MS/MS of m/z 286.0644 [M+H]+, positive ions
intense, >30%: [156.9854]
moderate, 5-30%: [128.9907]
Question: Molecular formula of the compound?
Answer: C13H13ClFNO3
Question: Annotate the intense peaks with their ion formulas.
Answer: 156.9854 C7H3ClFO+, 128.9907 C6H3ClF+
Question: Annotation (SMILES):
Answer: O=C(NC1(C(=O)O)CCCC1)c1cc(Cl)ccc1F
Question: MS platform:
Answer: Bruker timsTOF Pro 2
Question: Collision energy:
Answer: 40 eV
Question: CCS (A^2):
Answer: 158.6
